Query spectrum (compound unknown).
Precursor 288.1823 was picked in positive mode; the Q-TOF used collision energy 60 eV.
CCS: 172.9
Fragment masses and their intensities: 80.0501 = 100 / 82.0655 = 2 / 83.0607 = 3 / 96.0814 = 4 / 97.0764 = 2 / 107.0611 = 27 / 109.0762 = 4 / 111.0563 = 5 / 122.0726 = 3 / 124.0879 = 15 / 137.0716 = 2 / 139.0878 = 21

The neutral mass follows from [M+H]+ as 288.1823 - 1.0073 = 287.1750 Da.
Within 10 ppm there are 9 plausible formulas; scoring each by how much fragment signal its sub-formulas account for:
C15H21N5O +1.4 ppm, 100%
C12H22FN5O2 -2.5 ppm, 100%
C13H26N3O2P -4.3 ppm, 100%
C14H26ClN3O -4.9 ppm, 85%
C9H23F2N5O3 -6.5 ppm, 92%
Equal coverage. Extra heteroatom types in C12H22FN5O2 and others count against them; C15H21N5O stands (+1.4 ppm, RDBE 8).
Fragments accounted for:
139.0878 C7H11N2O+, loss of C8H11N3
124.0879 C6H10N3+, loss of C9H12N2O
111.0563 C5H7N2O+, loss of C10H15N3
109.0762 C6H9N2+, loss of C9H13N3O
107.0611 C6H7N2+, loss of C9H15N3O
96.0814 C6H10N+, loss of C9H12N4O
The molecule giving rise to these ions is Cc1ncc(CN2CCCC(c3nnc(C)o3)C2C)cn1 (C15H21N5O).
